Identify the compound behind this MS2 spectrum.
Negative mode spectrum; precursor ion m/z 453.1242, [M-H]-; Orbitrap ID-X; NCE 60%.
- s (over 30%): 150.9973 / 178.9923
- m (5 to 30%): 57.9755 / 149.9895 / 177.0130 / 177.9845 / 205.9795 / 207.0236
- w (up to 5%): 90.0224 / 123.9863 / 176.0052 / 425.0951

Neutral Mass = 454.1311
Precursor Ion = C22H21N4O5S-
Formula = C22H22N4O5S
Rdbe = 14
Groups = amide, benzene ring, pyridine, piperidine, thiazole
Smiles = Cn1ccc(C(=O)N2CCCCC2C(=O)Nc2nc3cc4c(cc3s2)OCCO4)cc1=O
